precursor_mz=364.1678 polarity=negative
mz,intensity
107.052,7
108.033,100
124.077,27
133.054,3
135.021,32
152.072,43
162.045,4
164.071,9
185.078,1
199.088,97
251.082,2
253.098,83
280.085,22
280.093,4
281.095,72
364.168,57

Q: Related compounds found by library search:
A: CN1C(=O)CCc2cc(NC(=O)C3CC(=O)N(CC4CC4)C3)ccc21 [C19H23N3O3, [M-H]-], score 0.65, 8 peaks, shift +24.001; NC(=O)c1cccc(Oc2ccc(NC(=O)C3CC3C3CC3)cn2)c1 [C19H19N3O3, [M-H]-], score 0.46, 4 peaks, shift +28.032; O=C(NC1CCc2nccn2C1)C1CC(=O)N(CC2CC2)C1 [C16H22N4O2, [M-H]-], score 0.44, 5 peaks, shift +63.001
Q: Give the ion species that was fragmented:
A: [M-H]-
Q: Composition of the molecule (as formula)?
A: C21H23N3O3
Q: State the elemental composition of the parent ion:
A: C21H22N3O3-
Q: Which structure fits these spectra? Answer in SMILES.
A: Cc1ccc(Oc2ccc(NC(=O)C3CC(=O)N(CC4CC4)C3)cn2)cc1
Q: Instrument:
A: Bruker timsTOF Pro 2
Q: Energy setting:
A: 40 eV
Q: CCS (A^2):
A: 204.9
